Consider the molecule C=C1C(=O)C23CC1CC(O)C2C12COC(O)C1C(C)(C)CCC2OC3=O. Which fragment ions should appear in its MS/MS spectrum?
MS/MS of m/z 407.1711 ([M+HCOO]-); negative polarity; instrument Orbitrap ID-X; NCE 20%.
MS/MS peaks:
44.998 100 CHO2-
313.145 4 C19H21O4-
361.166 75 C20H25O6-
407.171 34
